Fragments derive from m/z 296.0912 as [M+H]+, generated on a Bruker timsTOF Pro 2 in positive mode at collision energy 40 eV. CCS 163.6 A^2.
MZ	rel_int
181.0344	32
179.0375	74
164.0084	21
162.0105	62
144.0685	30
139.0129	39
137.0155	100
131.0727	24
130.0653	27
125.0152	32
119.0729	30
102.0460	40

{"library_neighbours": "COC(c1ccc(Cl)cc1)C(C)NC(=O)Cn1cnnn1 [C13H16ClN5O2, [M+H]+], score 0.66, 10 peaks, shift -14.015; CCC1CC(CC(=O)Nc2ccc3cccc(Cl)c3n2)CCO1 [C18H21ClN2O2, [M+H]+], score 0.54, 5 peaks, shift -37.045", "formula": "C12H14ClN5O2", "precursor_ion": "C12H15ClN5O2+", "groups": "amide; methoxy; benzene ring; aryl chloride", "smiles": "COC(CNC(=O)Cn1cnnn1)c1cccc(Cl)c1"}
